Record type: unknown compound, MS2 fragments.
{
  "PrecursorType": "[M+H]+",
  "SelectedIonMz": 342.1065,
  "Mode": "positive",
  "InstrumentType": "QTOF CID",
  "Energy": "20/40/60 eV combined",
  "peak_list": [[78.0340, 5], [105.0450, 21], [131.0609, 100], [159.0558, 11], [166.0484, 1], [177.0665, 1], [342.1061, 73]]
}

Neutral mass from [M+H]+: 342.1065 - 1.0073 = 341.0992 Da.
Of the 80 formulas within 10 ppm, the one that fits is C15H14F3N3O3 (+1.5 ppm, RDBE 9).
Fragment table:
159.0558 C9H7N2O+, loss of C6H8F3NO2
131.0609 C8H7N2+, loss of C7H8F3NO3
78.0340 C5H4N+, loss of C10H11F3N2O3
Proposed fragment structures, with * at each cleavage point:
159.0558 *C(=O)Cc1cn2ccccc2n1
131.0609 *Cc1cn2ccccc2n1
The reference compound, O=C(O)C1CN(C(=O)Cc2cn3ccccc3n2)CC1C(F)(F)F, has the formula C15H14F3N3O3.
